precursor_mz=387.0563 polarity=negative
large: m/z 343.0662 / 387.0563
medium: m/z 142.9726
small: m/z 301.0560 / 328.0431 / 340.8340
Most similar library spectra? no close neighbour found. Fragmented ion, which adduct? [M-H]-. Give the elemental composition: C19H17ClN2O3S. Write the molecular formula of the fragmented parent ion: C19H16ClN2O3S-. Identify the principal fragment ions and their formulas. 343.0662 C18H16ClN2OS-; 328.0431 C17H13ClN2OS-; 142.9726 C6H4ClS-. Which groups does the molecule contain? carboxylic acid; amide; benzene ring; indole; aryl chloride. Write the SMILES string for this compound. CC(=O)Nc1cccc2c1c(Sc1ccc(Cl)cc1)c(C)n2CC(=O)O. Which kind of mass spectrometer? Orbitrap ID-X. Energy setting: NCE 15%.
